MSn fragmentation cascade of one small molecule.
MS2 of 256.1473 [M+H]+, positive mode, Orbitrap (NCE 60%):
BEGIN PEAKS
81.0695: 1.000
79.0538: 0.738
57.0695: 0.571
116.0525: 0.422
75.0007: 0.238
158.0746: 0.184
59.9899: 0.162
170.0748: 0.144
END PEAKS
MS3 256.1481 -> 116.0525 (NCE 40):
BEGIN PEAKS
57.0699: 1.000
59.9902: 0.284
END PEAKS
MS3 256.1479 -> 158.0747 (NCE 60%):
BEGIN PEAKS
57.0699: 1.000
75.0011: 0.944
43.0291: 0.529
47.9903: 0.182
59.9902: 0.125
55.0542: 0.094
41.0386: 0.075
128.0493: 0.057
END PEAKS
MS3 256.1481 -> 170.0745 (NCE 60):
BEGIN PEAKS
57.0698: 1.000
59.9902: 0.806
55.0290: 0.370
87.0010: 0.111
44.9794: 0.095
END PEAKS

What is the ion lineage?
C12H22N3OS+ -(C6H10O)-> C6H12N3S+
C12H22N3OS+ -(C5H10O)-> C7H12N3S+
FORMULA	C12H21N3OS
SMILES	CC(C)(C)c1nsc(NCC2(O)CCCC2)n1
